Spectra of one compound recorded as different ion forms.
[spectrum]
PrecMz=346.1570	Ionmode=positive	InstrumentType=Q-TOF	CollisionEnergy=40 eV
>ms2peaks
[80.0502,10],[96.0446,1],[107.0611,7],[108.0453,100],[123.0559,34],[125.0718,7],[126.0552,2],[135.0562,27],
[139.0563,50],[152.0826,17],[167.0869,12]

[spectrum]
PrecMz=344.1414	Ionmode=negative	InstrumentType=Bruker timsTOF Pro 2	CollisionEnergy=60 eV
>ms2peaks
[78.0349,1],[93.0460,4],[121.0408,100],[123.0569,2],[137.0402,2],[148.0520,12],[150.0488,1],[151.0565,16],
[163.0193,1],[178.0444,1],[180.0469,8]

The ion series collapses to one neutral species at 345.1497 from 346.1570 as [M+H]+, 345.1487 from 344.1414 as [M-H]-.
{"formula": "C18H20FN3O3", "fragments": "from the [M+H]+ precursor, 167.0869 C10H12FO+; 139.0563 C8H8FO+; 123.0559 C6H7N2O+", "smiles": "COc1ccc(CC(C)C(=O)N2CCc3nc[nH]c(=O)c3C2)cc1F"}
